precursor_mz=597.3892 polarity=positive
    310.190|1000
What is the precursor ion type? [2M+Na]+. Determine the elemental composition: C17H25N3O. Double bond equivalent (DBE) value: 7. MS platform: Bruker timsTOF Pro 2. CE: 20 eV. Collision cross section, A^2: 240.2.
